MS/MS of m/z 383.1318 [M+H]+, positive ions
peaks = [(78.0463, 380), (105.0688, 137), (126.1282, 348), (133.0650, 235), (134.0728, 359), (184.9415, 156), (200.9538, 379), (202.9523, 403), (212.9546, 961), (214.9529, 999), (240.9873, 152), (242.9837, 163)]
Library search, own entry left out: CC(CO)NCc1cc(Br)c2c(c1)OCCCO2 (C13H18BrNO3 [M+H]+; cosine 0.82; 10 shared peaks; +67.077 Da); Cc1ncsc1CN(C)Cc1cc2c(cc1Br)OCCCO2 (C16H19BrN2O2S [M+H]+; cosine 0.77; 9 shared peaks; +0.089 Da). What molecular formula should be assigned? C18H27BrN2O2. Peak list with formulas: 212.9546 C8H6BrO2+, 200.9538 C7H6BrO2+, 134.0728 C9H10O+, 126.1282 C8H16N+, 78.0463 C6H6+. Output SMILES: CCCN1CCC(NCc2cc(Br)c3c(c2)OCCCO3)CC1. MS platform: Bruker timsTOF Pro 2. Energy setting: 60 eV. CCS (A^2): 179.4.
